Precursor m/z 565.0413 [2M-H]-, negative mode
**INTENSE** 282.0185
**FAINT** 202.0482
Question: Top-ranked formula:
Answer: C12H10ClNO5
Question: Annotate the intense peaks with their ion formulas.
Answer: 282.0185 C12H9ClNO5-
Question: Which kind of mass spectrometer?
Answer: Bruker timsTOF Pro 2
Question: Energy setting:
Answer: 20 eV
Question: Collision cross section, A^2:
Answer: 227.1
